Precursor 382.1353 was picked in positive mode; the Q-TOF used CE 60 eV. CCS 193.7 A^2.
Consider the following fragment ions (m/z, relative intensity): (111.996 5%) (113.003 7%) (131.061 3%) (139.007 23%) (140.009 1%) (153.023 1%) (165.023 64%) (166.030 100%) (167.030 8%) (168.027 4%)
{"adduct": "[M+H]+", "neutral_mass": "381.1278", "candidate_formulas": "C18H24ClN3O2S (+0.7 ppm), C11H15F4N9O2 (-1.2 ppm), C17H13F2N9 (+4.8 ppm), C19H22F2NO3P (-6.6 ppm); 118 CHNOPSFCl formulas within 10 ppm", "formula": "C18H24ClN3O2S", "fragments": "165.023 C8H6ClN2+", "smiles": "CC1CCCC(NC(=O)CS(=O)Cc2cn3cc(Cl)ccc3n2)C1C"}
